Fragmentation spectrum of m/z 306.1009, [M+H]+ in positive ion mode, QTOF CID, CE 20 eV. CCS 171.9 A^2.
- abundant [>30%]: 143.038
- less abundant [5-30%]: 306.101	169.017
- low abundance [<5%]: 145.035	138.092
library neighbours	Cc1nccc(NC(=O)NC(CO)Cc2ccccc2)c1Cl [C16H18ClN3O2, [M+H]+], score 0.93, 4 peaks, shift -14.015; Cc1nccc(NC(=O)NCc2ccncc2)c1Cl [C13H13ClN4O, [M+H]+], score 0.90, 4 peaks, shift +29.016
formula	C15H16ClN3O2
fragments	169.017 C7H6ClN2O+, 143.038 C6H8ClN2+
smiles	Cc1nccc(NC(=O)NC(CO)c2ccccc2)c1Cl
